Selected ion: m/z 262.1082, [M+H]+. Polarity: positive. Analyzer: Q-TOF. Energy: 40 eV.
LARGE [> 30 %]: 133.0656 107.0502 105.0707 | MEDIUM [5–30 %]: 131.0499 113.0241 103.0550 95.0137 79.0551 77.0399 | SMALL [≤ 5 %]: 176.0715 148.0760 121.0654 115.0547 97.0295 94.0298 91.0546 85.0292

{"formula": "C14H15NO4", "smiles": "O=C(O)C1(C(=O)NC2COc3ccccc3C2)CC1"}
